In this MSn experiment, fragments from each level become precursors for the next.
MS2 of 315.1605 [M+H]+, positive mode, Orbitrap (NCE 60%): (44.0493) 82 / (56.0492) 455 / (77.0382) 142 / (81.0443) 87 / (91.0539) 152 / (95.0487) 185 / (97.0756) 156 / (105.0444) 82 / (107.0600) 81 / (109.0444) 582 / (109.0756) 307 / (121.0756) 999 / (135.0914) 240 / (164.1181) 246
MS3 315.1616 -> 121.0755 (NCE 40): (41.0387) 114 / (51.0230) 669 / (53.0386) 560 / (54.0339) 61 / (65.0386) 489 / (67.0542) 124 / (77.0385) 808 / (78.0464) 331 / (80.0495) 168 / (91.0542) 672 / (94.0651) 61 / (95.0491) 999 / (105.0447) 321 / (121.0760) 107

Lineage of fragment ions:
C17H20FN4O+ -(C10H11FN2O)-> C7H9N2+
Formula: C17H19FN4O
Smiles: O=C(NCc1ccc(F)cc1)N1CCn2nc(C3CC3)cc2C1
